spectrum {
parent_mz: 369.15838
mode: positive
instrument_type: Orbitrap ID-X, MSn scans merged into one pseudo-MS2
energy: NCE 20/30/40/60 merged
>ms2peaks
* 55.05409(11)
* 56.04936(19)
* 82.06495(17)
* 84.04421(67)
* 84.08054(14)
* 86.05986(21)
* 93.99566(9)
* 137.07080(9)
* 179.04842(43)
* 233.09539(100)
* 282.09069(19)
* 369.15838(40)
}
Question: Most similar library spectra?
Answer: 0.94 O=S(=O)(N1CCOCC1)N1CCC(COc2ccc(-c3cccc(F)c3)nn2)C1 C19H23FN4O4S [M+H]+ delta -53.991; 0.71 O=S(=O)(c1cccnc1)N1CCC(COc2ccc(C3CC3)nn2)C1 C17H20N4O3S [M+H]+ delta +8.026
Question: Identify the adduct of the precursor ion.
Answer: [M+H]+
Question: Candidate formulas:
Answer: C11H22ClF5N6 (-1.0 ppm), C16H24N4O4S (-2.0 ppm), C15H27F2N2O2PS (+3.3 ppm), C16H21FN4O5 (+4.1 ppm); 37 CHNOPSFCl formulas within 5 ppm
Question: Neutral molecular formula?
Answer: C16H24N4O4S
Question: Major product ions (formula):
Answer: 282.09069 C12H16N3O3S+; 233.09539 C9H17N2O3S+; 179.04842 C5H11N2O3S+; 86.05986 C4H8NO+; 84.08054 C5H10N+; 84.04421 C4H6NO+; 82.06495 C5H8N+; 56.04936 C3H6N+
Question: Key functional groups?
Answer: sulfonamide, morpholine, pyrrolidine
Question: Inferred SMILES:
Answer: O=S(=O)(N1CCOCC1)N1CCC(COc2ccc(C3CC3)nn2)C1
Question: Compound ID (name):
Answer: 4-[(3-{[(6-cyclopropylpyridazin-3-yl)oxy]methyl}pyrrolidin-1-yl)sulfonyl]morpholine
